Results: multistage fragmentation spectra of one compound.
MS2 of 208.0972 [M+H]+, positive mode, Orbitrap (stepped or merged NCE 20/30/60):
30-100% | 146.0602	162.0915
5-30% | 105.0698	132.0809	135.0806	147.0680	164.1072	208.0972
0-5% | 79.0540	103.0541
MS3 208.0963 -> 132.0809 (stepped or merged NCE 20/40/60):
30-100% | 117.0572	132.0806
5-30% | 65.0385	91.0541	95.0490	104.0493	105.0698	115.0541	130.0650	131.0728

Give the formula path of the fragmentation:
C11H14NO3+ -(C2H4O3)-> C9H10N+
- MolecularFormula: C11H13NO3
- Molecular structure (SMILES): COc1cccc2c1CCNC2C(=O)O
